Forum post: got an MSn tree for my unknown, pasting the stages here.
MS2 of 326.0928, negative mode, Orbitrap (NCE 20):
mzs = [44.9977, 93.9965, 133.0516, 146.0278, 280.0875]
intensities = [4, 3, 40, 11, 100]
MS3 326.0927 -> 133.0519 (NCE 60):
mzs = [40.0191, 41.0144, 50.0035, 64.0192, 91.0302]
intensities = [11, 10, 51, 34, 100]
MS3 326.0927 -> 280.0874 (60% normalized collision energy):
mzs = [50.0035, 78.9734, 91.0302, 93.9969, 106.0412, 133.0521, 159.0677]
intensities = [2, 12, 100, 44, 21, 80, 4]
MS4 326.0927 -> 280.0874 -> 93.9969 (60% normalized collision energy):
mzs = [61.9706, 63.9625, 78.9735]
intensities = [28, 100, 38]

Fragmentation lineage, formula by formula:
C12H16N5O4S- -(C6H11NO4S)-> C6H5N4-
C12H16N5O4S- -(CH2O2)-> C11H14N5O2S- -(C10H10N4)-> CH4NO2S-
{"adduct": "[M+HCOO]-", "formula": "C11H15N5O2S", "smiles": "CS(=O)(=O)NC1CC(Nc2ncnc3[nH]ccc23)C1"}
